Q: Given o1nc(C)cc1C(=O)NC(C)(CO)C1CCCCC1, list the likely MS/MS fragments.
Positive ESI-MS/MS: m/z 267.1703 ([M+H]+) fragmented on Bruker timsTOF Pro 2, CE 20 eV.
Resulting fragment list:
|m/z|rel. int.|Ion|
|:-:|:-:|:-:|
|81.071|8|C6H9+|
|82.030|6|C4H4NO+|
|123.118|13|C9H15+|
|127.051|100|C5H7N2O2+|
